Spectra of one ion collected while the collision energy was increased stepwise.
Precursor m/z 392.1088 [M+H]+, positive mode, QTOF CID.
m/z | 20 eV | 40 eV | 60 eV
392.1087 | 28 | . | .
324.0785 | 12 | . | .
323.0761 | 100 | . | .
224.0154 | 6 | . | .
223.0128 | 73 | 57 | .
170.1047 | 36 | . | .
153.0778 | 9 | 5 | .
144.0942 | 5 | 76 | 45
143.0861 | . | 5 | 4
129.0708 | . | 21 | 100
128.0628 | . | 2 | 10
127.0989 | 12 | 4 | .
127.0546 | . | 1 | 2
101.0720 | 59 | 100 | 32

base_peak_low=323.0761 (C15H20BrN2O+); base_peak_high=129.0708 (C10H9+)
{"formula": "C17H22BrN5O", "smiles": "CC(Cn1cncn1)NC(=O)NC1CCCCc2cc(Br)ccc21", "name": "1-{2-bromo-6,7,8,9-tetrahydro-5H-benzo[7]annulen-5-yl}-3-[1-(1H-1,2,4-triazol-1-yl)propan-2-yl]urea"}
